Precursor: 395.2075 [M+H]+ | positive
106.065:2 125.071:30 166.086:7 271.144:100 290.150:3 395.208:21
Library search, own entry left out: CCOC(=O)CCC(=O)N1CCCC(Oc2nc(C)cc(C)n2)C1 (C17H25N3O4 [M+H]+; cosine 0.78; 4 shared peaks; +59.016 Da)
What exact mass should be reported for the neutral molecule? 394.2005
Formulas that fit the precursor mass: C20H28F2N4S (-0.1 ppm), C22H26N4O3 (-0.7 ppm), C17H35ClN4S2 (+2.7 ppm), C15H23FN10O2 (+3.2 ppm), C16H31ClN4O5 (+4.9 ppm); 37 CHNOPSFCl formulas within 5 ppm
What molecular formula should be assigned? C22H26N4O3
Which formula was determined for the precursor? C22H27N4O3+
Assign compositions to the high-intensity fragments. 290.150 C15H20N3O3+; 271.144 C16H19N2O2+; 166.086 C9H12NO2+; 125.071 C6H9N2O+
Product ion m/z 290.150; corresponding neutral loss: C7H7N
Substructure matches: amide, lactam, benzene ring, piperidine, pyrimidine
Tentative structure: CCc1cnc(OC2CCN(C(=O)C3CC(=O)N(c4ccccc4)C3)CC2)nc1
Instrument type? Orbitrap ID-X
CE: 20% (normalized)
